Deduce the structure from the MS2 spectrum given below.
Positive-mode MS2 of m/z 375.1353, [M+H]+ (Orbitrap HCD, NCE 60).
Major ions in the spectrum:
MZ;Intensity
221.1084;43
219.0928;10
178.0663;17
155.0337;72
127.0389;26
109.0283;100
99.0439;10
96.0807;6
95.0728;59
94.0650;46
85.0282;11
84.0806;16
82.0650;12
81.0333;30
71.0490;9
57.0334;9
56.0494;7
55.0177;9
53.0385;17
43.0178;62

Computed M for [M+H]+: 375.1353 - 1.0073 = 374.1280
Only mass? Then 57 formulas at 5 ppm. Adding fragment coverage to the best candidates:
C19H19FN2O5 +0.6 ppm, 100%
C17H21F3N2O2S +1.2 ppm, 100%
C16H20F2N2O6 -2.5 ppm, 100%
Coverage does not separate C19H19FN2O5 from C16H20F2N2O6; the formula is C19H19FN2O5 (+0.6 ppm, RDBE 11).
Explained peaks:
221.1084 C12H14FN2O+, loss of C7H6O4
178.0663 C10H9FNO+, loss of C9H11NO4
155.0337 C7H7O4+, loss of C12H13FN2O
127.0389 C6H7O3+, loss of C13H13FN2O2
109.0283 C6H5O2+, loss of C13H15FN2O3
95.0728 C6H9N+, loss of C13H11FNO5
94.0650 C6H8N+, loss of C13H12FNO5
81.0333 C5H5O+, loss of C14H15FN2O4
53.0385 C4H5+, loss of C15H15FN2O5
Candidate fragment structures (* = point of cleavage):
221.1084 *N1CCC(c2noc3cc(F)ccc23)CC1
155.0337 *Cc1oc(CO)cc(=O)c1O
95.0728 *CN1CCC(*)CC1
94.0650 *CN1CCC(*)CC1
Note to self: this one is O=c1cc(CO)oc(CN2CCC(c3noc4cc(F)ccc34)CC2)c1O, C19H19FN2O5.
